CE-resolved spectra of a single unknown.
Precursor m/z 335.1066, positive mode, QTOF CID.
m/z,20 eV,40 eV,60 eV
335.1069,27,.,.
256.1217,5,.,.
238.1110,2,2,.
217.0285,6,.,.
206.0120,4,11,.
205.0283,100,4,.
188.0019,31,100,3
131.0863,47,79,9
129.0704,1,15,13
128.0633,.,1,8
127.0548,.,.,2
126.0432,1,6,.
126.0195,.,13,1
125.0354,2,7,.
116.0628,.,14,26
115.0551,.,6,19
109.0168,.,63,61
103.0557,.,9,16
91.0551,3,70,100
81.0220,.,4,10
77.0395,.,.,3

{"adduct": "[M+H]+", "fragments": "188.0019 C6H6NO4S+, 131.0863 C10H11+, 129.0704 C10H9+, 116.0628 C9H8+, 115.0551 C9H7+, 109.0168 C5H3NO2+, 103.0557 C8H7+, 91.0551 C7H7+", "formula": "C16H18N2O4S", "smiles": "CS(=O)(=O)Cc1nc(C(=O)NCC2(c3ccccc3)CC2)co1", "name": "2-(methanesulfonylmethyl)-N-[(1-phenylcyclopropyl)methyl]-1,3-oxazole-4-carboxamide"}
